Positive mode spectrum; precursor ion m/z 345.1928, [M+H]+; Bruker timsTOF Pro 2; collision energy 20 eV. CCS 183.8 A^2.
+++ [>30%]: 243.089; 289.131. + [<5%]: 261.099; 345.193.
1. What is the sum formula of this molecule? C18H24N4O3
2. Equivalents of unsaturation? 9
3. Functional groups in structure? ester, amide, benzene ring
4. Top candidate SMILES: c1(N(CC)C(=O)c2ncn(C(C)(C)C)n2)cccc(C(=O)OCC)c1
5. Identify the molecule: ethyl 3-(N-ethyl-1-tert-butyl-1H-1,2,4-triazole-3-amido)benzoate
